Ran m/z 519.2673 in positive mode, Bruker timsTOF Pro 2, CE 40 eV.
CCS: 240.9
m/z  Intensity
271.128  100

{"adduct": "[2M+Na]+", "neutral_mass": "248.1386", "formula": "C11H16N6O", "fragments": "271.128 C11H16N6NaO+", "rdbe": "7"}
